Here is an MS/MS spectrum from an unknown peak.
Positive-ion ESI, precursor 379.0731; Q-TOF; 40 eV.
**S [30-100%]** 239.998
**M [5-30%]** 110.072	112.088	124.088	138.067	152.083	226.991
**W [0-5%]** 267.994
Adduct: [M+H]+
Precursor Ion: C17H17Cl2N4O2+
Formula: C17H16Cl2N4O2
Smiles: c1(Cl)cc(Cl)c(OCC(=O)Nc2cc(C)nn2C)c2nc(C)ccc12
